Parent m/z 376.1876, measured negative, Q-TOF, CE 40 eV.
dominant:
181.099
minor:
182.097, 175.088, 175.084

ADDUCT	[M+HCOO]-
CANDIDATE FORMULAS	C18H25N3O3 (-0.6 ppm), C13H26ClN7O (+2.0 ppm), C11H25N9OS (-2.7 ppm), C15H26FN3O4 (-4.0 ppm), C18H25F4N (-8.8 ppm); 23 CHNOPSFCl formulas within 10 ppm
FORMULA	C18H25N3O3
SMILES	O=C(NCC(=O)N1CC(CO)c2ccccc21)NC1CCCCC1
